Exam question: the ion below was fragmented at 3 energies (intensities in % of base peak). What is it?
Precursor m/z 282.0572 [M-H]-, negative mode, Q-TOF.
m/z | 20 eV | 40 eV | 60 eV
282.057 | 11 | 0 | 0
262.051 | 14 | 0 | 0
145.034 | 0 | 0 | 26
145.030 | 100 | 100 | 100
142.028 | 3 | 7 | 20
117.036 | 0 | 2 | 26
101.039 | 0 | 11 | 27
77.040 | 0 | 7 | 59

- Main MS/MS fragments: 262.051 C16H8NO3-, 145.030 C9H5O2-, 142.028 C9H4NO-, 101.039 C8H5-, 77.040 C6H5-
- Which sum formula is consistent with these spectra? C16H10FNO3
- Proposed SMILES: O=C(Nc1ccccc1F)c1cc(=O)c2ccccc2o1
- What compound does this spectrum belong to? N-(2-fluorophenyl)-4-oxo-4H-chromene-2-carboxamide
